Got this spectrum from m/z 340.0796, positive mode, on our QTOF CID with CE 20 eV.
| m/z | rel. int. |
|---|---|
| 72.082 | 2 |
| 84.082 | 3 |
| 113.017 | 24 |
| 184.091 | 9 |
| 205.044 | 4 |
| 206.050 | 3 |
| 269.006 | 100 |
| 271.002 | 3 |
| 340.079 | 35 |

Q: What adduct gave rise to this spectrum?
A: [M+H]+
Q: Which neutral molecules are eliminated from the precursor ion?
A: C4H9N (pyrrolidine) to 269.006
Q: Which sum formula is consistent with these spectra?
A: C14H17N3O3S2
Q: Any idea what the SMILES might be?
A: Cc1nnc(COc2ccccc2S(=O)(=O)N2CCCC2)s1
